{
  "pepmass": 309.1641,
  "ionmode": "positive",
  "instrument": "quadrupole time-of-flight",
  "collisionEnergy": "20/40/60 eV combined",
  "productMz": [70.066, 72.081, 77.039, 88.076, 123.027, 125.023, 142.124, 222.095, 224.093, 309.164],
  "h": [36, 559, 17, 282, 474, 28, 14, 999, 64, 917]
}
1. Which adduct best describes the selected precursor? [M+H]+
2. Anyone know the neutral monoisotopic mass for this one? 308.1558
3. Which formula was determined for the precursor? C16H25N2O2S+
4. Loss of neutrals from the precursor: C4H9NO (morpholine) to 222.095
5. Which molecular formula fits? C16H24N2O2S
6. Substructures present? amide, tertiary amine, thioether, benzene ring, morpholine
7. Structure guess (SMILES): CC(C)(CNC(=O)CSc1ccccc1)N1CCOCC1
